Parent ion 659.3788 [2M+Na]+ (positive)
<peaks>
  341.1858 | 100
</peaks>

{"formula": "C18H26N2O3", "instrument": "Bruker timsTOF Pro 2", "collision_energy": "60 eV", "ccs": "273.7"}
